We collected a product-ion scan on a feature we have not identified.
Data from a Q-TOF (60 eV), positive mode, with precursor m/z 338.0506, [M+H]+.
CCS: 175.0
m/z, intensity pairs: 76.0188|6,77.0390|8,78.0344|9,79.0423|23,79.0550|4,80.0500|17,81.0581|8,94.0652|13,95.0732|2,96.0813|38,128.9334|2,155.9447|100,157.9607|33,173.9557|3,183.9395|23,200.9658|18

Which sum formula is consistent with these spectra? C14H16BrN3O2. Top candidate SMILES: Cc1noc(C)c1C(C)(C)NC(=O)c1cncc(Br)c1.
